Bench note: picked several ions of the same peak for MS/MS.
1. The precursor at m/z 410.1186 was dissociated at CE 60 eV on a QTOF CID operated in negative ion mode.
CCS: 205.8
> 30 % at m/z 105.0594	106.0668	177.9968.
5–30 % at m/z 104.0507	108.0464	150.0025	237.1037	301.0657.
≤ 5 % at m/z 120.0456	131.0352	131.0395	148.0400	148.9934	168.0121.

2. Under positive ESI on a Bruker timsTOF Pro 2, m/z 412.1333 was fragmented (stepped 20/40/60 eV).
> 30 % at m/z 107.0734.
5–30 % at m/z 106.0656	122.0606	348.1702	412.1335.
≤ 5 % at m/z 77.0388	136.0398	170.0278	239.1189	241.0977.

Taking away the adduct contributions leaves 411.1259 from 410.1186 as [M-H]-, 411.1260 from 412.1333 as [M+H]+.
{"formula": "C21H21N3O4S", "fragments": "from the [M-H]- precursor, 177.9968 C8H4NO2S-, 150.0025 C7H4NOS-, 106.0668 C7H8N-, 105.0594 C7H7N-, 104.0507 C7H6N-", "smiles": "Cc1cccc(NS(=O)(=O)c2cc(NC(=O)c3cc(C4CC4)on3)ccc2C)c1", "name": "5-cyclopropyl-N-{4-methyl-3-[(3-methylphenyl)sulfamoyl]phenyl}-1,2-oxazole-3-carboxamide"}
